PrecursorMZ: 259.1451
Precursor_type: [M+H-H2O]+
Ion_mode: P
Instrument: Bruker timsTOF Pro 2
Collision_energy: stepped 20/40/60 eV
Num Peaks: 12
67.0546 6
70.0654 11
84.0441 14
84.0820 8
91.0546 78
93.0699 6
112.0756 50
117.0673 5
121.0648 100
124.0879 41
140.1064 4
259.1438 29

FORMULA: C15H20N2O3
DIAGNOSTIC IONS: 91.0546 = benzyl/tropylium
RDBE: 7
SMILES: COc1ccccc1CC(=O)NC1CCCCNC1=O
